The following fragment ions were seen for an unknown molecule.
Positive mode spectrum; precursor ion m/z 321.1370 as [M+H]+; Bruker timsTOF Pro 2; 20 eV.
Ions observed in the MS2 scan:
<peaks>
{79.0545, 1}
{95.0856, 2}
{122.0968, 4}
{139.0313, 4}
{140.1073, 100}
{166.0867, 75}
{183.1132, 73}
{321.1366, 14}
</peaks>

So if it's [M+H]+, the molecule itself is 321.1370 - 1.0073 = 320.1297 Da.
Taking C17H21ClN2O2 from the 48 candidates at 10 ppm (+1.8 ppm error, RDBE 8).
With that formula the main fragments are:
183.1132 C9H15N2O2+, loss of C8H7Cl
166.0867 C9H12NO2+, loss of C8H10ClN
140.1073 C8H14NO+, loss of C9H8ClNO
139.0313 C8H8Cl+, loss of C9H14N2O2
122.0968 C8H12N+, loss of C9H10ClNO2
These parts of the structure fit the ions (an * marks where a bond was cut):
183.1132 *NC(=O)N1CC2C3CCC(O3)C2C1
166.0867 *C(=O)N1CC2C3CCC(O3)C2C1
140.1073 *N1CC2C3CCC(O3)C2C1
139.0313 *C(C)c1cccc(Cl)c1
Solution: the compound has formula C17H21ClN2O2 and SMILES CC(NC(=O)N1CC2C3CCC(O3)C2C1)c1cccc(Cl)c1.
